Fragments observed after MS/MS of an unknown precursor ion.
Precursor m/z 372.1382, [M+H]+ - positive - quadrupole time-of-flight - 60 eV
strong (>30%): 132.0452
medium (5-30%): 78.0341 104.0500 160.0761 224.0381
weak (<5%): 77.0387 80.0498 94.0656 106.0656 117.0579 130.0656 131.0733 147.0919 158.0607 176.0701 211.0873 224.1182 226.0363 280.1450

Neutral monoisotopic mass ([M+H]+): 372.1382 - 1.0073 = 371.1309 Da
formula_candidates=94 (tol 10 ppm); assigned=C19H21N3O3S; error=+1.5 ppm; rdbe=11
Annotated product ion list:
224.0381 C10H10NO3S+, loss of C9H12N2
160.0761 C10H10NO+, loss of C9H12N2O2S
132.0452 C8H6NO+, loss of C11H16N2O2S
117.0579 C8H7N+, loss of C11H15N2O3S
104.0500 C7H6N+, loss of C12H16N2O3S
80.0498 C5H6N+, loss of C14H16N2O3S
78.0341 C5H4N+, loss of C14H18N2O3S
77.0387 C6H5+, loss of C13H17N3O3S; phenyl
Name: 2-{4-[2-(pyridin-4-yl)pyrrolidine-1-carbonyl]phenyl}-1lambda6,2-thiazolidine-1,1-dione; Formula: C19H21N3O3S; SMILES: O=C(c1ccc(N2CCCS2(=O)=O)cc1)N1CCCC1c1ccncc1
